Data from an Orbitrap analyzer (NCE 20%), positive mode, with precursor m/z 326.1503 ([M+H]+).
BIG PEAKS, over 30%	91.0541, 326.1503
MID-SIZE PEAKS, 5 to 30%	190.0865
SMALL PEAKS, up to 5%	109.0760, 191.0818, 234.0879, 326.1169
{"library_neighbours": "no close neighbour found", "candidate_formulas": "C18H19N3O3 (+1.2 ppm), C10H23N5O5S (+3.2 ppm), C16H24NO4P (-3.9 ppm); 18 CHNOPSFCl formulas within 5 ppm", "formula": "C18H19N3O3", "precursor_ion": "C18H20N3O3+", "fragments": "190.0865 C11H12NO2+, 109.0760 C6H9N2+, 91.0541 C7H7+", "smiles": "O1CC(=O)N(Cc2ccccc2)C(C(=O)NCc2ccccn2)C1"}
